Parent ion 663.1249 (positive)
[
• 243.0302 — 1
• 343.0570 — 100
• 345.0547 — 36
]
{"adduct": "[2M+Na]+", "neutral_mass": "320.0676", "formula": "C14H13ClN4O3", "precursor_ion": "C28H26Cl2N8NaO6+", "groups": "carboxylic acid, amide, benzene ring, aryl chloride", "smiles": "O=C(O)Cn1cnc(NC(=O)C2CC2c2ccccc2Cl)n1", "instrument": "Bruker timsTOF Pro 2", "collision_energy": "20/40/60 eV combined", "ccs": "250.5"}
